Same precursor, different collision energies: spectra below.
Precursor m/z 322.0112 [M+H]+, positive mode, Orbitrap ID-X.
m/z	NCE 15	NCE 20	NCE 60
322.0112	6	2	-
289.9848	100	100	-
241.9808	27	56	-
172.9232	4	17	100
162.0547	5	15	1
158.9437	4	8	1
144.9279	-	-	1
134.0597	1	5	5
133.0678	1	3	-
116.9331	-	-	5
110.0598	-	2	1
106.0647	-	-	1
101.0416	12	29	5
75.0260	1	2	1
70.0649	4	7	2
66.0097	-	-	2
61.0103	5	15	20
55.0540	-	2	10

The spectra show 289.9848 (C10H13BrNO2S+) as the strongest signal at low energy, with 172.9232 (C5H2BrO2+) taking its place at high energy.
Fragments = 289.9848 C10H13BrNO2S+, 241.9808 C9H9BrNO2+, 172.9232 C5H2BrO2+, 162.0547 C9H8NO2+, 101.0416 C5H9S+, 61.0103 C2H5S+, 55.0540 C4H7+
Formula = C11H16BrNO3S
Smiles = COC(CCSC)CNC(=O)c1ccc(Br)o1
